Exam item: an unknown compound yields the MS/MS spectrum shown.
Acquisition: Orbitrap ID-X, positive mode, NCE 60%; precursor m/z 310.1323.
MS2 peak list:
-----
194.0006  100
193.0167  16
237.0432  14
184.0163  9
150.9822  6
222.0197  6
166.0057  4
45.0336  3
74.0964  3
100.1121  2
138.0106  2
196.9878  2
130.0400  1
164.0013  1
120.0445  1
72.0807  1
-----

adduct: [M+H]+
formula: C15H20ClN3O2
smiles: CCN(CC)CCNC(=O)c1cc(C#N)c(Cl)cc1OC
